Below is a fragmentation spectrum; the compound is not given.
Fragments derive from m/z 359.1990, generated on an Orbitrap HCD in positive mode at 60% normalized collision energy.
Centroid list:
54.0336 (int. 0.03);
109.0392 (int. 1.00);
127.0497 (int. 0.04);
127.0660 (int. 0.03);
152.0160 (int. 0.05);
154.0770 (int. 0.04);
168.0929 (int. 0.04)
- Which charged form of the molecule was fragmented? [M+H]+
- Molecular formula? C18H23FN6O
- Sum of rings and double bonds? 10
- What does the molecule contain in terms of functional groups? amide; piperidine; pyrrolidine; pyrazole; pyrimidine; aryl fluoride
- Give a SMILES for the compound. CCc1ncnc(N2CCC3CN(C(=O)c4ccnn4C)CC3C2)c1F
